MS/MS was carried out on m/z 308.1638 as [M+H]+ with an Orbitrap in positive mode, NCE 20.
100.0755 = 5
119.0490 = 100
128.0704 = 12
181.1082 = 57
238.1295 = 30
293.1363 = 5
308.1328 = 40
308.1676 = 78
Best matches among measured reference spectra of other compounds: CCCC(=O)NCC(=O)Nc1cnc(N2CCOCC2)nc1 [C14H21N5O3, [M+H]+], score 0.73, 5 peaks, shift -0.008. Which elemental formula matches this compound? C20H21NO2. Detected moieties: ester, aniline nitrogen, benzene ring. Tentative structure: CC1=CC(C)(C)Nc2ccc(OC(=O)c3cccc(C)c3)cc21.
